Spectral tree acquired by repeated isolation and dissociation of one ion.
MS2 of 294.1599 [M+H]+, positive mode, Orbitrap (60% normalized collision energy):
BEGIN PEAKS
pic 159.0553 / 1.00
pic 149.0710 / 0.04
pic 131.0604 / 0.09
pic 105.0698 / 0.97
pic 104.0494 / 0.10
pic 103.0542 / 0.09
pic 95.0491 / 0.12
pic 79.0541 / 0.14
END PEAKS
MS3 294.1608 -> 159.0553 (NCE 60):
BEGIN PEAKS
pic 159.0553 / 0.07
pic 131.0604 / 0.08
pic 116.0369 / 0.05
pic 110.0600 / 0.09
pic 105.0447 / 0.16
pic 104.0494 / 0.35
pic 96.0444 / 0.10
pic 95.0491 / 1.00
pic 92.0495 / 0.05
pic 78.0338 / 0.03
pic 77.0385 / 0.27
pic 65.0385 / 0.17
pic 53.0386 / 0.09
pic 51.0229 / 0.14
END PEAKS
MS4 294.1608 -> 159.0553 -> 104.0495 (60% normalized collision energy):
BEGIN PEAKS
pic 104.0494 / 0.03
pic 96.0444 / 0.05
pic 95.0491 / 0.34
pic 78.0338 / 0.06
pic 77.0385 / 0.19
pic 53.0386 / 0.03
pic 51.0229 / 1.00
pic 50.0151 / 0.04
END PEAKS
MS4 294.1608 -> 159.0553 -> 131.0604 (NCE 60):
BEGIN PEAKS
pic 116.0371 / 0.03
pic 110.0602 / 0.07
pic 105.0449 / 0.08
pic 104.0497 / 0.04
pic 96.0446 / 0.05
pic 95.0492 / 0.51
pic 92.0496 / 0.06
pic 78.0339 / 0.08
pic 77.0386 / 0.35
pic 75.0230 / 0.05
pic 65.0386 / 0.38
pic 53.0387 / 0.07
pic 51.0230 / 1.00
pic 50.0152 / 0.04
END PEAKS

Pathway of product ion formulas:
C18H20N3O+ -(C9H13N)-> C9H7N2O+ -(C2HNO)-> C7H6N+
C18H20N3O+ -(C9H13N)-> C9H7N2O+ -(CO)-> C8H7N2+
FORMULA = C18H19N3O
SMILES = Cc1cccc(CN(C)C(=O)c2cnn3ccc(C)cc23)c1
